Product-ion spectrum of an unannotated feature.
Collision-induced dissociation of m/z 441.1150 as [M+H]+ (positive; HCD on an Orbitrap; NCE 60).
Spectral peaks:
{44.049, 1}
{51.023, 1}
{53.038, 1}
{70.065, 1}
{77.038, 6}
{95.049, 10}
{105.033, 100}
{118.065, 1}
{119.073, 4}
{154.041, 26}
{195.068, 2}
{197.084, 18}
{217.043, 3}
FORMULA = C22H21ClN4O2S
SMILES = O=C(Nc1nc(CC(=O)N2CCN(c3ccccc3Cl)CC2)cs1)c1ccccc1
